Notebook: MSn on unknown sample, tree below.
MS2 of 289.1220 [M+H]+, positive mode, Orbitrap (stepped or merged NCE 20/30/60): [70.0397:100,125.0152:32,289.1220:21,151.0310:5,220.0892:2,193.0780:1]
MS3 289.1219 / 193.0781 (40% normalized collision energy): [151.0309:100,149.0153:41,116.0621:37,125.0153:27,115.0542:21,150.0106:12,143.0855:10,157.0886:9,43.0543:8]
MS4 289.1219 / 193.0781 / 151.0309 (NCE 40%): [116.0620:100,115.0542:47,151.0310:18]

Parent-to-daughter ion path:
C15H18ClN4+, minus C3H4N4 gives C12H14Cl+, minus C3H6 gives C9H8Cl+
1. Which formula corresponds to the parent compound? C15H17ClN4
2. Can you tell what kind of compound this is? Benzenoids > Benzene and substituted derivatives > Halobenzenes
3. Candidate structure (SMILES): CCCCC(C#N)(Cn1cncn1)c1ccc(Cl)cc1
4. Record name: Myclobutanil
